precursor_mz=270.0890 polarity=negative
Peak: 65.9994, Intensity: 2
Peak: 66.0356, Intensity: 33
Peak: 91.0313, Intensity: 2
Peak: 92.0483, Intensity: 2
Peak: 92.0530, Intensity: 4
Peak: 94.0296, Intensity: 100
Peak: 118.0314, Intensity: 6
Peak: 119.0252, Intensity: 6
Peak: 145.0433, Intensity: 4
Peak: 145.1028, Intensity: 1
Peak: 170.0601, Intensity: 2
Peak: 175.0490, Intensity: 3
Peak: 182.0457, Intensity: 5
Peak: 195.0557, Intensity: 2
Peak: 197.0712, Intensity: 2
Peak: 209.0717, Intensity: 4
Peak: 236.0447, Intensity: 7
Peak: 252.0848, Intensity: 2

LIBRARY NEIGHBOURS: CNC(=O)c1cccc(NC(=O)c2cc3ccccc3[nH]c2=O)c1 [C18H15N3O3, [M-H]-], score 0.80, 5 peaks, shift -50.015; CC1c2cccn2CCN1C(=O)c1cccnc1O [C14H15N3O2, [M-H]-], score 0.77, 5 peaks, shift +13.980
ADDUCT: [M-H]-
NEUTRAL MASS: 271.0957
FORMULA: C14H13N3O3
PRECURSOR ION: C14H12N3O3-
RDBE: 10
GROUPS: amide, benzene ring, pyridine
SMILES: c1(=O)cc(C(=O)Nc2ccccc2C(=O)NC)cc[nH]1
INSTRUMENT: Bruker timsTOF Pro 2
COLLISION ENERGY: 60 eV
CCS: 160.3
